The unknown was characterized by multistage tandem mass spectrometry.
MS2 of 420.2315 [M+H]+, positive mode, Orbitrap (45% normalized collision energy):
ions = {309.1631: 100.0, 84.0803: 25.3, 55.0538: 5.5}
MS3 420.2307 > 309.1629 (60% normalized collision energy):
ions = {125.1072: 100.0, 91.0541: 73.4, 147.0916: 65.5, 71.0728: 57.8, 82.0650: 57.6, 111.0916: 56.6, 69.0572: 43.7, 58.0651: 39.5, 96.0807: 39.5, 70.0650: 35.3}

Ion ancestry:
C22H34N3O3S+ -(C6H9NO)-> C16H25N2O2S+
{"formula": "C22H33N3O3S", "smiles": "CCCc1ccc(S(=O)(=O)N2CCCN(C3CCN(CC4CC4)C3=O)CC2)cc1", "name": "1-(CYCLOPROPYLMETHYL)-3-[4-(4-PROPYLBENZENESULFONYL)-1,4-DIAZEPAN-1-YL]PYRROLIDIN-2-ONE"}
